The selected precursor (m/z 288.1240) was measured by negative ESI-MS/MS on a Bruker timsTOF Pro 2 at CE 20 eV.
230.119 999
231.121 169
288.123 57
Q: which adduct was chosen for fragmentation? [M-H]-. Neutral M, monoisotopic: 289.1314. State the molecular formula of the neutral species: C16H19NO4. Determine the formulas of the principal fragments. 230.119 C14H16NO2-. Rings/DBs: 8. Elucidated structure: Cc1cc(OCC(=O)O)ccc1NC(=O)CC1C=CCC1.
